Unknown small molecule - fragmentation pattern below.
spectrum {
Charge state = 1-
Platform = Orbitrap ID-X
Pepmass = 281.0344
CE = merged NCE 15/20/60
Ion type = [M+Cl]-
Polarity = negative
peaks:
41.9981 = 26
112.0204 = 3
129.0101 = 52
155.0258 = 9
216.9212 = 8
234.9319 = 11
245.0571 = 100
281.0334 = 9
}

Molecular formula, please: C9H11FN2O5. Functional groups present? alcohol, pyrimidine, aryl fluoride. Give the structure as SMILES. OCC1OC(n2cc(F)c(=O)[nH]c2=O)CC1O. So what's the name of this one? floxuridine.
